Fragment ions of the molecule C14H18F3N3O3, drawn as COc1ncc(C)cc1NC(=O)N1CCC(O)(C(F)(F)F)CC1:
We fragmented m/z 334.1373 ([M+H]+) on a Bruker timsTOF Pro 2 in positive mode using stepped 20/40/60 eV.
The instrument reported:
LARGE, above 30% of base peak: 150.043 / 165.067 / 334.139
MEDIUM, 5-30%: 105.046 / 170.080
SMALL, below 5%: 78.034 / 79.042 / 94.053 / 106.053 / 122.048 / 133.041 / 137.072
